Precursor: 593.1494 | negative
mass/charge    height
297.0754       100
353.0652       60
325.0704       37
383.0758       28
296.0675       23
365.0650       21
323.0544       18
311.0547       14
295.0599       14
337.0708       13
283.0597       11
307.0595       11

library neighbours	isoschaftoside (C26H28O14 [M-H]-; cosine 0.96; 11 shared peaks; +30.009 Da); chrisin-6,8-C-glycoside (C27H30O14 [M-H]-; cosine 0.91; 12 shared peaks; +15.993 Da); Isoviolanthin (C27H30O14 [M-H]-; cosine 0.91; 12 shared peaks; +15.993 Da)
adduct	[M-H]-
neutral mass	594.1585
candidate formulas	C27H30O15 (-3.0 ppm), C34H27ClF4O3 (-3.0 ppm), C25H33Cl2FN2O9 (+3.3 ppm), C18H32F2N6O10S2 (-3.8 ppm), C17H35N6O11PS2 (+4.0 ppm); 452 CHNOPSFCl formulas within 5 ppm
formula	C27H30O15
fragments	383.0758 C20H15O8-, 353.0652 C19H13O7-, 325.0704 C18H13O6-, 297.0754 C17H13O5-, 296.0675 C17H12O5-
rdbe	13
np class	Shikimates and Phenylpropanoids / Flavonoids / Flavones
smiles	O=c1cc(-c2ccc(O)cc2)oc2c(C3OC(CO)C(O)C(O)C3O)c(O)c(C3OC(CO)C(O)C(O)C3O)c(O)c12
name	Vicenin 2
reported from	Passiflora incarnata, Citrus reticulata and 83 more
instrument	Orbitrap ID-X
collision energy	NCE 60
